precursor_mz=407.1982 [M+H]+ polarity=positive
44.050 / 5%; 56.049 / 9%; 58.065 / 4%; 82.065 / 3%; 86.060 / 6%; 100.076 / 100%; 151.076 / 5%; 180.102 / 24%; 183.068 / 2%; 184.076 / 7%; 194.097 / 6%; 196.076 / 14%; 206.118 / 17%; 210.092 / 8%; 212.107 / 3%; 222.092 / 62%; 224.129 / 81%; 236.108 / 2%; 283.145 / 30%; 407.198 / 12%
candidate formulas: C22H31FN2S2 (-0.9 ppm), C22H23FN6O (-2.0 ppm), C17H32ClN4O3P (+2.1 ppm), C24H26N2O4 (+4.1 ppm), C12H32FN6O4PS (-4.5 ppm); 54 CHNOPSFCl formulas within 5 ppm
formula: C24H26N2O4
fragments: 283.145 C17H19N2O2+; 224.129 C12H18NO3+; 222.092 C15H12NO+; 206.118 C12H16NO2+; 196.076 C13H10NO+; 180.102 C10H14NO2+; 100.076 C5H10NO+; 56.049 C3H6N+
class: Organoheterocyclic compounds > Indoles and derivatives > Carbazoles
smiles: COc1ccccc1OCCNCC(O)COc1cccc2[nH]c3ccccc3c12
name: carvedilol
instrument: Orbitrap ID-X
collision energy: NCE 30
